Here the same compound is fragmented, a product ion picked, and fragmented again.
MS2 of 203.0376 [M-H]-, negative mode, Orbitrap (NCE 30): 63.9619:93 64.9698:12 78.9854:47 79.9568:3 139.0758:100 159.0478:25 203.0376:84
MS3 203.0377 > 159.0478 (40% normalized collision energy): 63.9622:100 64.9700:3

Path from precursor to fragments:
C8H11O4S- -(CO2)-> C7H11O2S-
Question: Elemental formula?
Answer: C8H12O4S
Question: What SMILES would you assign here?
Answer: O=C(O)C12CCC(C1)S(=O)(=O)CC2
